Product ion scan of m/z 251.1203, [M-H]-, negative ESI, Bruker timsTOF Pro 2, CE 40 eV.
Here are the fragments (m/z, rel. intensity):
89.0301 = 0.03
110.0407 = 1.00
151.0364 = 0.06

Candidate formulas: C13H17FN2O2 (+0.7 ppm), C14H21O2P (-1.3 ppm), C15H21ClO (-2.0 ppm), C10H18F2N2O3 (-3.9 ppm), C16H16N2O (+5.2 ppm); 12 CHNOPSFCl formulas within 10 ppm
Neutral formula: C13H17FN2O2
Assign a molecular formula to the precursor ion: C13H16FN2O2-
Translate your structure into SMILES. O=C(CNCC1CCCO1)Nc1ccc(F)cc1
